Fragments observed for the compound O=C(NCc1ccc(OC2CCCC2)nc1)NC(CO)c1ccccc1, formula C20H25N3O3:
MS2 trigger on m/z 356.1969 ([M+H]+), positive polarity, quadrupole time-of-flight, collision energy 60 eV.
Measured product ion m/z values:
(77.039,206) "C6H5+" / (78.034,150) "C5H4N+" / (80.050,213) "C5H6N+" / (96.045,280) "C5H6NO+" / (103.055,1000) "C8H7+" / (108.045,719) "C6H6NO+" / (120.081,156) "C8H10N+" / (121.065,103) "C8H9O+" / (133.040,384) "C7H5N2O+" / (151.051,573) "C7H7N2O2+".
